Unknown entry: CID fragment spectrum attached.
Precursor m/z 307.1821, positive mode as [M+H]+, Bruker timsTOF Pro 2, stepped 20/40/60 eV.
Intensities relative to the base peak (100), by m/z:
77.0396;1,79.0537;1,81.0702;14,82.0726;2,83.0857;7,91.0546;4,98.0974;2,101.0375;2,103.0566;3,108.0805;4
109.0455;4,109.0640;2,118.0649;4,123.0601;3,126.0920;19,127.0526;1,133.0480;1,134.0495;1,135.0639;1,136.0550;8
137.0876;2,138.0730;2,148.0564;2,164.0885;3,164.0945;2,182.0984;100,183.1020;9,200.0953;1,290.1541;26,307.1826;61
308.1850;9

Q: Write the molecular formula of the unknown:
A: C17H23FN2O2
Q: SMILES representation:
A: C1C(N)CCCC1C(=O)N1CCOC(c2cccc(F)c2)C1
